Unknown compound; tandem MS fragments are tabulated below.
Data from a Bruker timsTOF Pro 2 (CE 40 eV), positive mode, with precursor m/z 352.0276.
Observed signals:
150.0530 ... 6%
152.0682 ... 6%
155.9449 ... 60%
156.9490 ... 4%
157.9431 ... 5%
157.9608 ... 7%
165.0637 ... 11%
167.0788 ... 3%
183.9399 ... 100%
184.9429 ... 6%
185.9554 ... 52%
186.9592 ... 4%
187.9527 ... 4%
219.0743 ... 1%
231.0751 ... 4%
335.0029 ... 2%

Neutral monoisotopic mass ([M+H]+): 352.0276 - 1.0073 = 351.0203 Da
Allowing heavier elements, C12H13BrF3N3O fits at +2.6 ppm (RDBE 6).
Taking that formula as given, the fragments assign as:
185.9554 C6H5BrNO+, loss of C6H9F3N2
183.9399 C6H3BrNO+, loss of C6H11F3N2
165.0637 C6H8F3N2+, loss of C6H6BrNO
155.9449 C5H3BrN+, loss of C7H11F3N2O
150.0530 C6H7F3N+, loss of C6H7BrN2O
Taken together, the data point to 1-(5-bromopyridine-3-carbonyl)-6-(trifluoromethyl)piperidin-3-amine (C12H13BrF3N3O; NC1CCC(C(F)(F)F)N(C(=O)c2cncc(Br)c2)C1).
